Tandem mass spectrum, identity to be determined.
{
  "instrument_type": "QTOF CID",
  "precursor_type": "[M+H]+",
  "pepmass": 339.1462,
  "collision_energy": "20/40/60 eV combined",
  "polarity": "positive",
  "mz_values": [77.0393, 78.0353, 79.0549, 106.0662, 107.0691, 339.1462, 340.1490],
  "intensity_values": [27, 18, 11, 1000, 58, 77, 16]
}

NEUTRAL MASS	338.1379
PRECURSOR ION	C18H19N4O3+
FRAGMENTS	106.0662 C7H8N+
DIAGNOSTIC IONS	77.0393 = phenyl
FORMULA	C18H18N4O3
RDBE	12
GROUPS	amide; benzene ring; pyridine; pyrimidine
SMILES	C(=O)(NCCc1ccncc1)c1ccc2c(=O)n(CC)c(=O)[nH]c2c1
NAME	3-ethyl-2,4-dioxo-N-[2-(pyridin-4-yl)ethyl]-1,2,3,4-tetrahydroquinazoline-7-carboxamide
